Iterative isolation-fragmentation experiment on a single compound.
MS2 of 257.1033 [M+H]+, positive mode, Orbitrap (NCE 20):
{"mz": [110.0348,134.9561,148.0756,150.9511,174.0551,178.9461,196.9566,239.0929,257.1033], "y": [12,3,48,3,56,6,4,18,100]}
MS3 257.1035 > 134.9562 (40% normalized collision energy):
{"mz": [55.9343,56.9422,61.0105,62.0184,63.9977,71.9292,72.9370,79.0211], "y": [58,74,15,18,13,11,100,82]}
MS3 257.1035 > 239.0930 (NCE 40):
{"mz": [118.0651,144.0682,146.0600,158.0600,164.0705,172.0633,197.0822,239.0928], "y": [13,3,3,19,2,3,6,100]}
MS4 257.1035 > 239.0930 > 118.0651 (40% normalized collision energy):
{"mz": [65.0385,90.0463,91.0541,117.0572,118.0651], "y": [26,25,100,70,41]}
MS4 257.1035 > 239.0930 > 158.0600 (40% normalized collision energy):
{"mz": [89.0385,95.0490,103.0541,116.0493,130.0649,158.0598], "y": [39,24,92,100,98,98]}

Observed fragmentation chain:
C13H13N4O2+ -(H2O)-> C13H11N4O+ -(C5H3N3O)-> C8H8N+
C13H13N4O2+ -(H2O)-> C13H11N4O+ -(C3H3N3)-> C10H8NO+
{"formula": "C13H12N4O2", "smiles": "O=C1CCc2cc(C(=O)Nc3ccn[nH]3)ccc2N1"}
